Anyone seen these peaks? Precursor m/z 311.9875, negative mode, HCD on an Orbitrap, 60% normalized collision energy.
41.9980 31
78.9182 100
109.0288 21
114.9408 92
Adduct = [M-H]-
Formula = C12H12BrNO4
Fragments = 109.0288 C6H5O2-, 78.9182 Br-, 41.9980 CNO-
Smiles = O=C(NCCC(O)c1ccco1)c1ccc(Br)o1
